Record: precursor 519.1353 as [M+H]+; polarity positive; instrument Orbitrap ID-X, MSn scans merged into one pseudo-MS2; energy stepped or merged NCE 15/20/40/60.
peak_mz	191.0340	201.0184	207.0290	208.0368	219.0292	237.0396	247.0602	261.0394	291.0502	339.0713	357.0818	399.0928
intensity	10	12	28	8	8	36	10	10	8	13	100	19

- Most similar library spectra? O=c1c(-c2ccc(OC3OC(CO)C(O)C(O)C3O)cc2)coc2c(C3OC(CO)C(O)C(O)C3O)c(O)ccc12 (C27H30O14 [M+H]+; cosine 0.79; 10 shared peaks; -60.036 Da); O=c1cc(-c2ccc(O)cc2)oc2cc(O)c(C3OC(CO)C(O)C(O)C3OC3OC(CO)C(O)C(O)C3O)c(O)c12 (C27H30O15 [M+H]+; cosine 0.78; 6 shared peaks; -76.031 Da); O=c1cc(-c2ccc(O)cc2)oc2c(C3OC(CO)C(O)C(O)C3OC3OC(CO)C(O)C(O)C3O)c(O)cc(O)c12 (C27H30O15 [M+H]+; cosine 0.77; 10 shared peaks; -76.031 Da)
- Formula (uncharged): C21H26O15
- Assign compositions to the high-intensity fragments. 357.0818 C15H17O10+, 237.0396 C11H9O6+, 207.0290 C10H7O5+
- Neutral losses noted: C6H10O5 (an anhydrohexose) to 357.0818
- RDBE: 9
- What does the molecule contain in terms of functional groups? phenol; alcohol; glycoside; benzene ring
- Elucidated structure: O=c1ccc2c(O)c(C3OC(CO)C(O)C(O)C3O)c(O)c(OC3OC(CO)C(O)C(O)C3O)c2o1
